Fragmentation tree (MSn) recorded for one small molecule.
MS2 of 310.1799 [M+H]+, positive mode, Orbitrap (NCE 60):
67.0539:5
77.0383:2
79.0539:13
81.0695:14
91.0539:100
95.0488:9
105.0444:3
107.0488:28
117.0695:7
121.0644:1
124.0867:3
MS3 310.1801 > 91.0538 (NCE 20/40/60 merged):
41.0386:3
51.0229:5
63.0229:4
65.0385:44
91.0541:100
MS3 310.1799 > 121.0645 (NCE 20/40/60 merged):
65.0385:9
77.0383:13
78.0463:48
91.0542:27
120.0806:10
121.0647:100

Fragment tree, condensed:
C20H24NO2+ -(C13H17NO2)-> C7H7+
C20H24NO2+ -(C12H15NO)-> C8H9O+
- Formula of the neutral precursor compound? C20H23NO2
- Assigned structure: O=C(COc1ccccc1)NCC1(c2ccccc2)CCCC1
